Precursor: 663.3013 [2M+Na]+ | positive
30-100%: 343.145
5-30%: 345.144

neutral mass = 320.1558
formula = C17H24N2O2S
instrument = Bruker timsTOF Pro 2
collision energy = 20 eV
ccs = 262.3
